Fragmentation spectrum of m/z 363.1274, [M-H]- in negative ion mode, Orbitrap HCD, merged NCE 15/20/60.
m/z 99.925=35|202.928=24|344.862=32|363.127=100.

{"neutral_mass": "364.1361", "formula": "C21H26Cl2O"}
